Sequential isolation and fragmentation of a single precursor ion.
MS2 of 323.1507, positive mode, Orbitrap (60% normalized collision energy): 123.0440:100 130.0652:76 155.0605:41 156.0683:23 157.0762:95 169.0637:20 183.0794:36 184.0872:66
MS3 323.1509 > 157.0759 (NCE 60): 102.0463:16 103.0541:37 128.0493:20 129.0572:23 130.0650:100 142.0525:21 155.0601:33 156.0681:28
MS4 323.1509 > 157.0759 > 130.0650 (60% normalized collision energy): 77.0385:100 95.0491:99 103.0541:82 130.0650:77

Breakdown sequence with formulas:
C18H19N4O2+ -(C8H10N2O2)-> C10H9N2+ -(CHN)-> C9H8N+
{"adduct": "[M+H]+", "formula": "C18H18N4O2", "smiles": "Cc1cc(C(=O)N2CCc3[nH]cnc3C2c2cccnc2)oc1C"}
